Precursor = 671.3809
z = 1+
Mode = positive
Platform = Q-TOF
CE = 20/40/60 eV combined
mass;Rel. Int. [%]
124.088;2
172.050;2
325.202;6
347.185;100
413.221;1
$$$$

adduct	[2M+Na]+
formula	C19H24N4O
smiles	Cc1nccc(CNC(=O)NC2CCC(c3ccccc3)CC2)n1
